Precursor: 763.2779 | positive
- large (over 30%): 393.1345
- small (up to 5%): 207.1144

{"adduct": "[2M+Na]+", "formula": "C19H19FN4O3", "smiles": "O=C(Cc1ccon1)N1CCCCCC1c1noc(-c2ccc(F)cc2)n1", "name": "1-{2-[5-(4-fluorophenyl)-1,2,4-oxadiazol-3-yl]azepan-1-yl}-2-(1,2-oxazol-3-yl)ethan-1-one", "instrument": "Bruker timsTOF Pro 2", "collision_energy": "40 eV", "ccs": "262.1"}
